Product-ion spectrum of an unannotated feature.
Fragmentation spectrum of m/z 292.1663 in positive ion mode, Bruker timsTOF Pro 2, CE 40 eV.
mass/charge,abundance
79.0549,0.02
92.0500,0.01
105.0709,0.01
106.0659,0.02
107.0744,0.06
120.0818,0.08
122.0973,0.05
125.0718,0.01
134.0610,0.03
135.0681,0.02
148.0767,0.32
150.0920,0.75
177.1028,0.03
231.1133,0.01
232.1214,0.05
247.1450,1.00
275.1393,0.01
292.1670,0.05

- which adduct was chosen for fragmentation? [M+H]+
- Neutral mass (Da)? 291.1583
- Ion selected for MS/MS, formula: C15H22N3O3+
- Which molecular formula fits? C15H21N3O3
- What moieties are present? amide; alcohol; pyridine; piperidine
- Structure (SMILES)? CC(C)c1ccc(C(=O)N2CCC(O)(C(N)=O)CC2)cn1
